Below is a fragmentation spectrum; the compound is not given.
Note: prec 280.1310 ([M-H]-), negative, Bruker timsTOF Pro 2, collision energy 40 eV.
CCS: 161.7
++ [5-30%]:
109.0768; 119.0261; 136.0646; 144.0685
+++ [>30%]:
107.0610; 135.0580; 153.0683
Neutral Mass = 281.1376
Precursor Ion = C13H18N3O4-
Fragments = 144.0685 C6H10NO3-, 135.0580 C7H7N2O-, 107.0610 C6H7N2-
Formula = C13H19N3O4
Rdbe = 6
Groups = carboxylic acid; amide; morpholine; pyrazole
Smiles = Cc1n[nH]c(C)c1CC(=O)N1CCOC(CC(=O)O)C1
Name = 2-{4-[2-(3,5-dimethyl-1H-pyrazol-4-yl)acetyl]morpholin-2-yl}acetic acid
